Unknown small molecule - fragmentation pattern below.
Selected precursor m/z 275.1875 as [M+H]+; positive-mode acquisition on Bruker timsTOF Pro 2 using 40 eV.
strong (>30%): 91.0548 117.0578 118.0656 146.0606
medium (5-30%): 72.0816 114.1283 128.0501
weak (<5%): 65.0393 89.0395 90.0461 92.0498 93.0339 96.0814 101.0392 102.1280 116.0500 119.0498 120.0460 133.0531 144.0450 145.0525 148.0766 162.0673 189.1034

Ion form [M+H]+; neutral M computed as 275.1875 - 1.0073 = 274.1802.
Filtering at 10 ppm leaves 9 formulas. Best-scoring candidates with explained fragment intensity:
C12H23FN4O2 -1.0 ppm, 25%
C13H27N2O2P -2.9 ppm, 10%
C15H22N4O +3.1 ppm, 97%
C8H19FN10 +8.8 ppm, 41%
Evidence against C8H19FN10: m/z 162.0673 is matched only by C8H8N3O+ from C15H22N4O.
The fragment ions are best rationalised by C15H22N4O (delta +3.1 ppm, RDBE 7).
The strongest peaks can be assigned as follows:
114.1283 C7H16N+, loss of C8H7N3O
72.0816 C4H10N+, loss of C11H13N3O
For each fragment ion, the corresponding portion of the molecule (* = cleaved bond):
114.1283 *CN(C(C)C)C(C)C
The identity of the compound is CC(C)N(Cc1cn(-c2ccc(O)cc2)nn1)C(C)C, formula C15H22N4O.
